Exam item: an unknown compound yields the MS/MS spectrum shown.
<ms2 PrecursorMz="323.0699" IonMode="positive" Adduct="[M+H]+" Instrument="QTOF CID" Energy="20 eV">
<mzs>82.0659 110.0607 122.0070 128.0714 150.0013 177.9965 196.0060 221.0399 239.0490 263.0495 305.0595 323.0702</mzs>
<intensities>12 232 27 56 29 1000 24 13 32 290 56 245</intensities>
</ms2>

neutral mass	322.0623
formula	C14H14N2O5S
rdbe	9
smiles	O=C(O)CC1CN(C(=O)c2ncoc2-c2cccs2)CCO1
